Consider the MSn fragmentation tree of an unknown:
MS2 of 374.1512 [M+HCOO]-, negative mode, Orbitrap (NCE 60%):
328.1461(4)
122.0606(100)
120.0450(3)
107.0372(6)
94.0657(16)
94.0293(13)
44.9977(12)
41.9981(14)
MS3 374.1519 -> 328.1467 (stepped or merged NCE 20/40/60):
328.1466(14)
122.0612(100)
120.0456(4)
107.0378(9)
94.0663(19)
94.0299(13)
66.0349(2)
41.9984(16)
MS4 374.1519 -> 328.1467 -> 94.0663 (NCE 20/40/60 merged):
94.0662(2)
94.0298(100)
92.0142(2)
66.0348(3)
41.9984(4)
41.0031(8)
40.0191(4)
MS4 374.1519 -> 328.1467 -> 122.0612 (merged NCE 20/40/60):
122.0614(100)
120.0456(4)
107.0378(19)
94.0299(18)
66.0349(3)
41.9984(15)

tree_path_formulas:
C19H21FN3O4- -(CH2O2)-> C18H19FN3O2- -(C12H11FN2O2)-> C6H8N-
C19H21FN3O4- -(CH2O2)-> C18H19FN3O2- -(C11H11FN2O)-> C7H8NO-
Q: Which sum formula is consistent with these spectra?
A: C18H20FN3O2
Q: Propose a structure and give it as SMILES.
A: c1c(C(=O)NC2CCN(c3ccccc3F)C2)cc(CC)[nH]c1=O
